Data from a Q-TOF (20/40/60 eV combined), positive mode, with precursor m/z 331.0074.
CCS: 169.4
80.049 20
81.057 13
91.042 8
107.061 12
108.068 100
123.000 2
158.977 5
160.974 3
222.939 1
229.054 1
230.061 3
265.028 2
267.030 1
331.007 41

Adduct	[M+H]+
Formula	C13H12Cl2N2O2S
Fragments	108.068 C6H8N2+; 107.061 C6H7N2+; 80.049 C5H6N+
Rdbe	8
Smiles	c1(S(=O)(=O)Nc2ncccc2C)cc(Cl)c(Cl)cc1C
